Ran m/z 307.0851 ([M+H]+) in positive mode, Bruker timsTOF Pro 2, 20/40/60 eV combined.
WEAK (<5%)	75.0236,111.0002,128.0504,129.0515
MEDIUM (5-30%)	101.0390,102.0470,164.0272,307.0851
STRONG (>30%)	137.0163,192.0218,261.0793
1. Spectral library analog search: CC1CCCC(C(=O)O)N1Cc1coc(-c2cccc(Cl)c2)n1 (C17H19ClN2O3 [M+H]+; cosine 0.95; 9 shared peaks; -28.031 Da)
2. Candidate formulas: C15H15ClN2O3 (+2.3 ppm), C10H16Cl2N6O (+5.1 ppm), C11H13F3N4OS (+5.2 ppm); 67 CHNOPSFCl formulas within 10 ppm
3. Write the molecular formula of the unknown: C15H15ClN2O3
4. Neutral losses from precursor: CH2O2 (formic acid (or H2O + CO)) to 261.0793
5. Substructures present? carboxylic acid; tertiary amine; benzene ring; pyrrolidine; aryl chloride
6. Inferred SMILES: O=C(O)C1CCCN1Cc1coc(-c2cccc(Cl)c2)n1
